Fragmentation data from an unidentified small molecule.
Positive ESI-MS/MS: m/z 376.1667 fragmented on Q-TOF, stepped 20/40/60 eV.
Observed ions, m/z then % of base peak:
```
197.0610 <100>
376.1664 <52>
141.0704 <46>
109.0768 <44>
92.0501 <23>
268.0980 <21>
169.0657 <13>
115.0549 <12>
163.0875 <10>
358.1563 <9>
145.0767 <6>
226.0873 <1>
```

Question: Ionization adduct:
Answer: [M+H]+
Question: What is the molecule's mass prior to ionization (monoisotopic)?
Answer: 375.1583
Question: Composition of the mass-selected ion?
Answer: C22H22N3O3+
Question: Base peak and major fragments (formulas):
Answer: 358.1563 C22H20N3O2+, 268.0980 C16H14NO3+, 197.0610 C13H9O2+, 169.0657 C12H9O+, 163.0875 C9H11N2O+, 141.0704 C11H9+, 109.0768 C6H9N2+, 92.0501 C6H6N+
Question: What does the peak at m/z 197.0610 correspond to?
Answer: C13H9O2+
Question: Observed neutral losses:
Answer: H2O (water) to 358.1563
Question: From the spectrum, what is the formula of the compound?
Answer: C22H21N3O3
Question: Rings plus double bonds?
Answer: 14
Question: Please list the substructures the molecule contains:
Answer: amide, benzene ring, pyridine
Question: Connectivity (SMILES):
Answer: O=C(CCNC(=O)c1cccc(Oc2ccccc2)c1)NCc1ccccn1
Question: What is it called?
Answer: 3-[(3-phenoxyphenyl)formamido]-N-[(pyridin-2-yl)methyl]propanamide
